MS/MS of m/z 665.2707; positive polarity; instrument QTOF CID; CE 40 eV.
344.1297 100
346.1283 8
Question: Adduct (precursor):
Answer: [2M+Na]+
Question: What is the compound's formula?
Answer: C17H23NO3S
